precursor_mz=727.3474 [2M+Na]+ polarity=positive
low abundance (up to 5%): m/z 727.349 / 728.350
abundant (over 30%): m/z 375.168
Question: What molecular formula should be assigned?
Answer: C21H24N2O3
Question: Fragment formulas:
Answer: 375.168 C21H24N2NaO3+
Question: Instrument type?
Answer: Bruker timsTOF Pro 2
Question: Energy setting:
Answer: stepped 20/40/60 eV
Question: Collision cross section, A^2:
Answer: 280.3
